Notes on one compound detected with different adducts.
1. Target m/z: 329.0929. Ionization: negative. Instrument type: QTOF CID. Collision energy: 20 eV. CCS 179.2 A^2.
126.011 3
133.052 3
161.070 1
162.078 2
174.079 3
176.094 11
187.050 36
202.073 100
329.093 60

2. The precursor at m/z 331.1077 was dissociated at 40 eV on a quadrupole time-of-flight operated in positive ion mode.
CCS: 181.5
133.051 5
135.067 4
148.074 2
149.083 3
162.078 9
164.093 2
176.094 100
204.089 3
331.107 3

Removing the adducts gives 330.1002 from 329.0929 as [M-H]-, 330.1004 from 331.1077 as [M+H]+.
FORMULA	C15H15ClN6O
FRAGMENTS	from the [M-H]- precursor, 202.073 C9H8N5O-, 176.094 C8H10N5-, 174.079 C8H8N5-, 126.011 C6H5ClN-
SMILES	CN(CC(=O)Nc1ccc(Cl)cc1)c1ncnc2c1cnn2C
